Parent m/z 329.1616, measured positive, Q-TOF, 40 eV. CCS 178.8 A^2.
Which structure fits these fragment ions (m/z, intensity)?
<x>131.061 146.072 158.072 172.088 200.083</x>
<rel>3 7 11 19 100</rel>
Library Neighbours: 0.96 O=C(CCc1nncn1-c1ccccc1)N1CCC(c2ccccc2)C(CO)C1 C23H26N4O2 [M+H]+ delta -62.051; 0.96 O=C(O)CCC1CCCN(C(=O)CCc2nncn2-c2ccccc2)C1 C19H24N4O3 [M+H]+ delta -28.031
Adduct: [M+H]+
Neutral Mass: 328.1535
Formula: C17H20N4O3
Fragments: 200.083 C11H10N3O+; 172.088 C10H10N3+; 158.072 C9H8N3+
Smiles: CC1(C(=O)O)CCN(C(=O)CCc2nncn2-c2ccccc2)C1
